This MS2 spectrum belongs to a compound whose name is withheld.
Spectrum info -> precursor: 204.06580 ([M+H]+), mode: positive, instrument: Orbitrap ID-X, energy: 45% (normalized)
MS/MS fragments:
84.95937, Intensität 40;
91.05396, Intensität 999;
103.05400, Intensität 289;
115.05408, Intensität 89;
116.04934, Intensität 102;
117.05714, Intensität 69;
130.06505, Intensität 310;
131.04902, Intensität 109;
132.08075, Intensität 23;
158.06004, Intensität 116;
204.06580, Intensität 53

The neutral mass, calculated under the [M+H]+ assumption, is 204.06580 - 1.0073 = 203.0585 Da.
Even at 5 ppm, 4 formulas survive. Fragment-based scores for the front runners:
C11H9NO3 +1.4 ppm, 98%
C9H11F2NS +2.4 ppm, 64%
C6H12F3NOS -3.2 ppm, 0%
C8H10FNO4 -4.2 ppm, 47%
The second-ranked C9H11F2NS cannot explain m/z 158.06004, whereas C11H9NO3 assigns it as C10H8NO+.
C11H9NO3 explains the most fragment signal, so it is taken as the formula (+1.4 ppm, 8 rings plus double bonds).
Peak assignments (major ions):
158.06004 C10H8NO+, loss of formic acid (or H2O + CO) (CH2O2)
130.06505 C9H8N+, loss of C2H2O3
91.05396 C7H7+, loss of C4H3NO3; benzyl/tropylium
Structural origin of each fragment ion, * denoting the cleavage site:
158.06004 *c1ncc(Cc2ccccc2)o1
91.05396 *Cc1ccccc1
Verdict: O=C(O)c1ncc(Cc2ccccc2)o1 (formula C11H9NO3).
